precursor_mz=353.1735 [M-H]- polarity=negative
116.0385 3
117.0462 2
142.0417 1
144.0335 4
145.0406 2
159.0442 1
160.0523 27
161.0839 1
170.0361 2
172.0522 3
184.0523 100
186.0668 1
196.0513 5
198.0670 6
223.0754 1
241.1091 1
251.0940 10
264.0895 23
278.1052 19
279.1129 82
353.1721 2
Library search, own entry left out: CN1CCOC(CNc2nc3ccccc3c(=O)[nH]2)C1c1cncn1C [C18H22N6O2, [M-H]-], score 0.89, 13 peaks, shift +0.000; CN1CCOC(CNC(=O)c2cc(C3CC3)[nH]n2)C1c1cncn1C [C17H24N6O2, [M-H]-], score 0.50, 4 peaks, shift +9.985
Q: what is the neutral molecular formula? C18H22N6O2
Which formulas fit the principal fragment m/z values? 278.1052 C15H12N5O-, 264.0895 C14H10N5O-, 251.0940 C14H11N4O-, 198.0670 C11H8N3O-, 196.0513 C11H6N3O-, 184.0523 C10H6N3O-, 172.0522 C9H6N3O-, 160.0523 C8H6N3O-
Compute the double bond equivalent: 11
SMILES: CN1CCOC(CNc2nc3ccccc3c(=O)[nH]2)C1c1ccnn1C
Instrument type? Bruker timsTOF Pro 2
Energy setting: 40 eV
Collision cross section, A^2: 185.2
